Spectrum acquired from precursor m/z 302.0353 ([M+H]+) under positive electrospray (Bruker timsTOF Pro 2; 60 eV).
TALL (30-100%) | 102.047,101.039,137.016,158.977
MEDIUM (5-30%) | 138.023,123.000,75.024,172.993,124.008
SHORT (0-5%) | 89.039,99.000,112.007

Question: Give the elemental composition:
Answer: C13H13Cl2NO3
Question: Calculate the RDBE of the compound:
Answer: 7
Question: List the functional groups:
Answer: carboxylic acid, amide, benzene ring, aryl chloride
Question: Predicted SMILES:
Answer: O=C(CCc1cccc(Cl)c1Cl)NC1(C(=O)O)CC1
